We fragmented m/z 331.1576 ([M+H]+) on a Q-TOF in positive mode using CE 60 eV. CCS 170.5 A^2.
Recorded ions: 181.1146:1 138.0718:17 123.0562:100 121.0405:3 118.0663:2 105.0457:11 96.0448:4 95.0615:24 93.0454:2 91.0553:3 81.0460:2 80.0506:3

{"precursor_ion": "C17H20FN4O2+", "fragments": "138.0718 C8H9FN+; 96.0448 C5H6NO+", "formula": "C17H19FN4O2", "rdbe": "10", "smiles": "C1CN(c2ccccc2F)CCN1C(=O)Cn1nc(C)ccc1=O", "name": "2-{2-[4-(2-fluorophenyl)piperazin-1-yl]-2-oxoethyl}-6-methyl-2,3-dihydropyridazin-3-one"}
